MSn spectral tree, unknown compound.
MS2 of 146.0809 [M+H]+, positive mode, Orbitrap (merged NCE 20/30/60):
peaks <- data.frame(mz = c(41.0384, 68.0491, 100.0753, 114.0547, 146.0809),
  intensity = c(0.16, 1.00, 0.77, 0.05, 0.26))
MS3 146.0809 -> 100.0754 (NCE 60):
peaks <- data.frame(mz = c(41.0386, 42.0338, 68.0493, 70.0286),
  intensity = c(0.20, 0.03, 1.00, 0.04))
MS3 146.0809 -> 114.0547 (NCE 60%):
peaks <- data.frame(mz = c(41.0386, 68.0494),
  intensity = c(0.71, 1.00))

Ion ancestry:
C6H12NO3+ -(CH2O2)-> C5H10NO+
C6H12NO3+ -(CH4O)-> C5H8NO2+
{"formula": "C6H11NO3", "smiles": "COC1CNC(C(=O)O)C1", "name": "(2s,4r)-4-methoxyproline"}
